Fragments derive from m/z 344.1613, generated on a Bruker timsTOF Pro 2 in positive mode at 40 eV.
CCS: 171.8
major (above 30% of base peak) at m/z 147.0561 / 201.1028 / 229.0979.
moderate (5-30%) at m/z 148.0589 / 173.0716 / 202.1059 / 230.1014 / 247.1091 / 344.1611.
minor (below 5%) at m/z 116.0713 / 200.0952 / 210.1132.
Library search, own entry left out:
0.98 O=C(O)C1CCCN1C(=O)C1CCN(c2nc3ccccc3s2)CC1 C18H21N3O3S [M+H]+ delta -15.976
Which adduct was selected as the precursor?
[M+H]+
Monoisotopic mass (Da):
343.1532
Formula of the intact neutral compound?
C18H21N3O4
Any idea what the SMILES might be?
O=C(O)C1CCCN1C(=O)C1CCN(c2nc3ccccc3o2)CC1
What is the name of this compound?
1-[1-(1,3-benzoxazol-2-yl)piperidine-4-carbonyl]pyrrolidine-2-carboxylic acid
